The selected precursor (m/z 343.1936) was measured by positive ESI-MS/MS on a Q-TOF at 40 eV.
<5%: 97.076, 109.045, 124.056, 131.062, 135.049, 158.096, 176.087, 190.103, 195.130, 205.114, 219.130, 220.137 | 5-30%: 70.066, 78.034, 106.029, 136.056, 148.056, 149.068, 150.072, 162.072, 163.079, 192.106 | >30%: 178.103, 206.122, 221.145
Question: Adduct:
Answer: [M+H]+
Question: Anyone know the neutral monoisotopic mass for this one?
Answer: 342.1856
Question: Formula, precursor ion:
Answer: C19H24FN4O+
Question: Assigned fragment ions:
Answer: 221.145 C13H18FN2+; 206.122 C12H15FN2+; 178.103 C11H13FN+
Question: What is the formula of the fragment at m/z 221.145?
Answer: C13H18FN2+
Question: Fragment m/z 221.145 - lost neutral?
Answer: C6H6N2O
Question: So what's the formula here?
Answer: C19H23FN4O
Question: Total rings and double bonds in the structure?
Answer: 10
Question: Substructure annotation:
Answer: amide; tertiary amine; aniline nitrogen; benzene ring; pyridine; piperazine; aryl fluoride
Question: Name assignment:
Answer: N-{1-[5-fluoro-2-(4-methylpiperazin-1-yl)phenyl]ethyl}pyridine-2-carboxamide
Question: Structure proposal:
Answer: CC(NC(=O)c1ccccn1)c1cc(F)ccc1N1CCN(C)CC1
